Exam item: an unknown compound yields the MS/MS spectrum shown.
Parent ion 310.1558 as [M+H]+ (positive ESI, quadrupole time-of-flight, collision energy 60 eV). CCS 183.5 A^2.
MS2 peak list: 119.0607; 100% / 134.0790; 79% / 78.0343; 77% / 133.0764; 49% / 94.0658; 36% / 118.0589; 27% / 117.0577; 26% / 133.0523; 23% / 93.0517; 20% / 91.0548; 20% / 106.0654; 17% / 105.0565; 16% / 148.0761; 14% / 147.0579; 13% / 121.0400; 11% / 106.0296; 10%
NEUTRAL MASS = 309.1477
PRECURSOR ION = C18H20N3O2+
FRAGMENTS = 133.0764 C8H9N2+, 133.0523 C8H7NO+, 119.0607 C7H7N2+, 117.0577 C8H7N+, 78.0343 C5H4N+
DIAGNOSTIC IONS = 91.0548 = benzyl/tropylium
FORMULA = C18H19N3O2
RDBE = 11
GROUPS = amide; methoxy; aniline nitrogen; benzene ring; pyridine
SMILES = COc1cccc2c1CN(C(=O)c1ccc(NC3CC3)nc1)C2
